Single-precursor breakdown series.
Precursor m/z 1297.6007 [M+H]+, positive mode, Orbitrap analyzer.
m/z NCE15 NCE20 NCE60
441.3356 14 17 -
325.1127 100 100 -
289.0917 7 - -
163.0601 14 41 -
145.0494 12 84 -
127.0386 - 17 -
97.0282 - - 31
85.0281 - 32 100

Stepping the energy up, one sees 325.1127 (C12H21O10+) lose its lead to 85.0281 (C4H5O2+).
{"fragments": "325.1127 C12H21O10+; 163.0601 C6H11O5+; 145.0494 C6H9O4+; 127.0386 C6H7O3+; 97.0282 C5H5O2+; 85.0281 C4H5O2+", "formula": "C60H96O30", "class": "Prenol lipids / Terpene glycosides", "np_class": "Terpenoids; Triterpenoids", "smiles": "CC1(C)CCC2(C(=O)OC3OC(COC4OC(CO)C(O)C(O)C4OC4OC(CO)C(O)C(O)C4O)C(O)C(OC4OC(CO)C(O)C(O)C4O)C3O)CCC3(C)C(=CCC4C5(C)CCC(O)C(C)(C(=O)OC6OC(CO)C(O)C(O)C6O)C5CCC43C)C2C1", "reported_from": "Gypsophila vaccaria, Gypsophila arabica"}
